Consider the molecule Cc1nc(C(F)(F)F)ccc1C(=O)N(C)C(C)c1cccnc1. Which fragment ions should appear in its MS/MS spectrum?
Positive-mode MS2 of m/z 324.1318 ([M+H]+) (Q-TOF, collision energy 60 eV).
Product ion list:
strong (>30%): 80.050 106.066 [C7H8N+] 140.031 [C7H4F2N+] 160.037 [C7H5F3N+]
medium (5-30%): 77.039 78.035 79.042 [C5H5N+] 92.050 93.058 [C6H7N+] 110.040 113.020 121.077 133.027 188.032 [C8H5F3NO+] 201.064 [C9H8F3N2+]
